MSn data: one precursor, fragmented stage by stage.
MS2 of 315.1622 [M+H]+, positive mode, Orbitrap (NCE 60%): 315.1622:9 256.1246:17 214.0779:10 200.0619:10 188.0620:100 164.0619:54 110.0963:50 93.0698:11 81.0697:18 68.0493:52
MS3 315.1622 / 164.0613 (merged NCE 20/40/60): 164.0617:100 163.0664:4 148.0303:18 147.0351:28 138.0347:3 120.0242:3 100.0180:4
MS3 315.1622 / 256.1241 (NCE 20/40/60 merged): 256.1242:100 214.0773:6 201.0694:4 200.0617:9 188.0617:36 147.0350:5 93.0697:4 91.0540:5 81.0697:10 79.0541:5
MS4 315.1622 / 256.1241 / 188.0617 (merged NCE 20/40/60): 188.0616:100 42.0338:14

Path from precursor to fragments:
C17H20FN4O+, minus C9H13NO gives C8H7FN3+
C17H20FN4O+, minus C2H5NO gives C15H15FN3+, minus C5H8 gives C10H7FN3+
Q: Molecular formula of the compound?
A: C17H19FN4O
Q: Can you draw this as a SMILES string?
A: CC(=O)N1CC2CC(C)N(c3ncnc4cc(F)ccc34)C2C1
